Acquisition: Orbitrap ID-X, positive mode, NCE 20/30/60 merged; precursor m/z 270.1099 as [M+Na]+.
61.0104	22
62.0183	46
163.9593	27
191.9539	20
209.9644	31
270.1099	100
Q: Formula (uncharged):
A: C14H17NO3
